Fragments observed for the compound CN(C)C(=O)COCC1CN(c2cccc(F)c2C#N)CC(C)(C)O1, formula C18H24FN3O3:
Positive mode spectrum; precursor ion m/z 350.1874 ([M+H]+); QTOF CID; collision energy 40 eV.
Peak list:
175.067 999 C10H8FN2+
86.061 321 C4H8NO+
104.071 221 C4H10NO2+
160.044 157 C9H5FN2+
149.052 133 C8H6FN2+
148.056 108 C9H7FN+
155.061 89 C10H7N2+
147.036 85 C8H4FN2+
203.099 81 C12H12FN2+
187.069 77 C11H8FN2+
173.052 65 C10H6FN2+
176.051 65 C10H7FNO+
161.052 55 C9H6FN2+
174.061 50 C10H7FN2+
214.090 37 C13H11FN2+
190.092 31 C11H11FN2+
229.114 31 C14H14FN2+
128.050 28
163.069 25 C9H8FN2+
213.085 22 C13H10FN2+
